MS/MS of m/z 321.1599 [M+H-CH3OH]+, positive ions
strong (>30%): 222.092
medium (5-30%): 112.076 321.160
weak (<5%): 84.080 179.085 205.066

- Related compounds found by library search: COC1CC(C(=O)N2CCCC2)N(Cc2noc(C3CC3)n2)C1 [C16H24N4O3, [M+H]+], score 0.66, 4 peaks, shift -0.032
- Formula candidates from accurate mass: C21H24N2O3 (+0.4 ppm), C12H29N6O2PS (-6.2 ppm), C16H30F2N2S2 (-8.5 ppm); 47 CHNOPSFCl formulas within 10 ppm
- Formula: C21H24N2O3
- Diagnostic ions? 84.080 = tetrahydropyridinium (piperidine type)
- What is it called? 2-methoxy-N-{3-[(2-oxopiperidin-1-yl)methyl]phenyl}-2-phenylacetamide
- Inferred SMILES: COC(C(=O)Nc1cccc(CN2CCCCC2=O)c1)c1ccccc1
- MS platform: Bruker timsTOF Pro 2
- CE: 20 eV
- CCS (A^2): 171.1
